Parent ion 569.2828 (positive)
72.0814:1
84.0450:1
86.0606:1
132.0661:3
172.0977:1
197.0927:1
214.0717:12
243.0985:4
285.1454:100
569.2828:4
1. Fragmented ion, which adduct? [2M+H]+
2. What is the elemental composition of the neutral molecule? C13H20N2O5
3. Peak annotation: 285.1454 C13H21N2O5+, 243.0985 C10H15N2O5+, 214.0717 C9H12NO5+
4. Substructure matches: carboxylic acid, amide, lactam, morpholine
5. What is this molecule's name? 4-[5-oxo-1-(propan-2-yl)pyrrolidine-3-carbonyl]morpholine-3-carboxylic acid
6. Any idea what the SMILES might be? CC(C)N1CC(C(=O)N2CCOCC2C(=O)O)CC1=O
7. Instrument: Bruker timsTOF Pro 2
8. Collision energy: stepped 20/40/60 eV
9. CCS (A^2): 217.6
